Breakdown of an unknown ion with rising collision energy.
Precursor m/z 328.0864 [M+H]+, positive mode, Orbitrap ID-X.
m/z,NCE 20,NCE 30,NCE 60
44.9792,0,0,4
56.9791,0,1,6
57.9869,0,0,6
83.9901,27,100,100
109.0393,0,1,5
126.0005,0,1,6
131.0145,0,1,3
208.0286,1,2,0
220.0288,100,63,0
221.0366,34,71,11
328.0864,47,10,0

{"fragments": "220.0288 C8H6N5OS+", "formula": "C15H13N5O2S", "smiles": "Cc1ccc(OCc2nnc3sc(-c4cc(C)on4)nn23)cc1"}
